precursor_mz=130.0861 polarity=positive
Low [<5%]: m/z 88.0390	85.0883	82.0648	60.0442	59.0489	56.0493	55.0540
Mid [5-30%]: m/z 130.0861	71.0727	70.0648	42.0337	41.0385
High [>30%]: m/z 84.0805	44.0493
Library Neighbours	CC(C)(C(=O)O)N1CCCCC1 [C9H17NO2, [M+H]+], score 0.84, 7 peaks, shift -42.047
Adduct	[M+H]+
Neutral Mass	129.0790
Formula	C6H11NO2
Fragments	84.0805 C5H10N+, 71.0727 C4H9N+, 70.0648 C4H8N+, 56.0493 C3H6N+, 44.0493 C2H6N+, 42.0337 C2H4N+, 41.0385 C3H5+
Smiles	CN(CC(=O)O)C1CC1
Name	2-[cyclopropyl(methyl)amino]acetic acid
Instrument	Orbitrap ID-X
Collision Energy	NCE 30
